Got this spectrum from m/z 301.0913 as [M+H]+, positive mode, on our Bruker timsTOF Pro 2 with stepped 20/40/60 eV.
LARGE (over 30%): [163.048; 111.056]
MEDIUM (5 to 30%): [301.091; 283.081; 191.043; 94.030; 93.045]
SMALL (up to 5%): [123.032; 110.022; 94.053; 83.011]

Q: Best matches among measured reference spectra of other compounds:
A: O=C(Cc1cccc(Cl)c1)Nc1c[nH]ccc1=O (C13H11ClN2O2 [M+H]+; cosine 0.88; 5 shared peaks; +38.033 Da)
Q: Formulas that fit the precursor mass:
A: C14H15ClF2N2O (-0.2 ppm), C12H11F3N4O2 (+2.0 ppm), C12H20ClF2O2P (-5.8 ppm), C11H15F3O6 (+6.5 ppm), C7H18ClN6O3P (-8.8 ppm); 47 CHNOPSFCl formulas within 10 ppm
Q: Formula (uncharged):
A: C12H11F3N4O2
Q: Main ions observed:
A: 283.081 C12H10F3N4O+, 191.043 C7H6F3N2O+, 163.048 C6H6F3N2+, 94.053 C5H6N2+
Q: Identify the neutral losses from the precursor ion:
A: H2O (water) to 283.081
Q: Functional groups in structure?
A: amide, pyridine, pyrazole, trifluoromethyl
Q: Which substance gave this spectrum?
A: N-(3-hydroxypyridin-2-yl)-2-[1-(2,2,2-trifluoroethyl)-1H-pyrazol-3-yl]acetamide
Q: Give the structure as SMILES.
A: O=C(Cc1ccn(CC(F)(F)F)n1)Nc1ncccc1O
